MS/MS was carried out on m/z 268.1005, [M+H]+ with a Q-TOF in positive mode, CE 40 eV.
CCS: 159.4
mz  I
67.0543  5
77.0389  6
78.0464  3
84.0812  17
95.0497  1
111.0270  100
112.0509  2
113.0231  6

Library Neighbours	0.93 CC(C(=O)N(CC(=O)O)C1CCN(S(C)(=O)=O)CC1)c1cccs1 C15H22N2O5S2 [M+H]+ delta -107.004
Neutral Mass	267.0929
Candidate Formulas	C13H17NO3S (+1.2 ppm), C14H10FN5 (+4.5 ppm), C5H13F4N5O3 (-8.3 ppm); 17 CHNOPSFCl formulas within 10 ppm
Formula	C13H17NO3S
Fragments	113.0231 C5H5O3+, 111.0270 C6H7S+, 84.0812 C5H10N+, 77.0389 C6H5+, 67.0543 C5H7+
Smiles	O=C(O)C(CC1CC1)NC(=O)Cc1ccc(C)s1
